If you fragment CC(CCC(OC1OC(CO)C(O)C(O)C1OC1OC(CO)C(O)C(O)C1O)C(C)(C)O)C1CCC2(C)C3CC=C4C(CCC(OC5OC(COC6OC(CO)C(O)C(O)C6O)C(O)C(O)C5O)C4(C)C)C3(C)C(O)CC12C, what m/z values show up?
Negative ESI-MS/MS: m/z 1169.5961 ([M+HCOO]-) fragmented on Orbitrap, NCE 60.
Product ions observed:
strong (>30%): 71.0134 [C3H3O2-] 73.0290 [C3H5O2-] 85.0291 [C4H5O2-] 89.0239 [C3H5O3-] 101.0240 [C4H5O3-] 113.0240 [C5H5O3-]
medium (5-30%): 83.0134 [C4H3O2-] 87.0083 [C3H3O3-] 95.0134 [C5H3O2-] 99.0083 [C4H3O3-] 119.0344 [C4H7O4-] 125.0238 [C6H5O3-] 161.0455 [C6H9O5-]
